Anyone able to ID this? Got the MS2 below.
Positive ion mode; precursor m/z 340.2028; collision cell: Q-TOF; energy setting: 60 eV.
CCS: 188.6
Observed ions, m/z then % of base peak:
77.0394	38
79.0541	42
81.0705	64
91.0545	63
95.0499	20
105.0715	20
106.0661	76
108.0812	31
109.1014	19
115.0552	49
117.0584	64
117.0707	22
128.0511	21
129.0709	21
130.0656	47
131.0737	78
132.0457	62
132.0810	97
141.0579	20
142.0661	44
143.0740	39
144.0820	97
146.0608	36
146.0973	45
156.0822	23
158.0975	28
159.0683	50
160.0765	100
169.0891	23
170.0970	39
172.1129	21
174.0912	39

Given [M+H]+, one obtains M = 340.2028 - 1.0073 = 339.1955 Da.
Elemental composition C20H25N3O2 (+2.5 ppm, RDBE 10), picked from 29 formulas within 10 ppm.
Fragment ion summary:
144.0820 C10H10N+, loss of C10H16N2O2
117.0584 C8H7N+, loss of C12H19N2O2
106.0661 C7H8N+, loss of C13H18N2O2
91.0545 C7H7+, loss of C13H19N3O2; benzyl/tropylium
81.0705 C6H9+, loss of C14H17N3O2
The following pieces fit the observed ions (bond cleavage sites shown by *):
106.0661 *Cc1cccc(N*)c1
91.0545 *Cc1cccc(*)c1
The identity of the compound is CC(C)CC1(C(=O)Nc2cccc(Cn3cccnc3=O)c2)CCC1, formula C20H25N3O2.
